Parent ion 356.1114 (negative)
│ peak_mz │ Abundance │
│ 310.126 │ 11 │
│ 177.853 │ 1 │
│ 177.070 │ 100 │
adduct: [M-H]-
neutral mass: 357.1181
formula: C15H23N3O3S2
groups: sulfonamide, urea, piperazine, thiophene
smiles: CC1CN(C(=O)NC(c2cccs2)C2CC2)CCN1S(C)(=O)=O
instrument: Bruker timsTOF Pro 2
collision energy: 20/40/60 eV combined
ccs: 202.6
